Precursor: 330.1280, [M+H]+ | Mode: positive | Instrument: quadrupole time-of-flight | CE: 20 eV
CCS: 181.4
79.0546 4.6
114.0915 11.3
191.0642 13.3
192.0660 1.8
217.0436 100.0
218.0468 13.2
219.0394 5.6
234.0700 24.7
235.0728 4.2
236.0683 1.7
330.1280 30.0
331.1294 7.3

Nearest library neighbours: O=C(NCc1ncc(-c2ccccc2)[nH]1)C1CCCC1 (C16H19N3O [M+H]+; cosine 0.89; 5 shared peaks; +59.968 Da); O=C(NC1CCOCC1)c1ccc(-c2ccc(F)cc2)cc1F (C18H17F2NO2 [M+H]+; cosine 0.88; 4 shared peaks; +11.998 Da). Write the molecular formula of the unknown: C17H19N3O2S. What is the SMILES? Cc1cc(-c2ncccc2NC(=O)NC2C=CC(CO)C2)cs1.
